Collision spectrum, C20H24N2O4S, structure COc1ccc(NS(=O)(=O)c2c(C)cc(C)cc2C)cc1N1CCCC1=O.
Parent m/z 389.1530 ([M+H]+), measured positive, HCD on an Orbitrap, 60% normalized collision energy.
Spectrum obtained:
strong (>30%): 69.0333 145.0759 174.0788 191.0815 205.0972
medium (5-30%): 108.0442 173.0711 178.0863
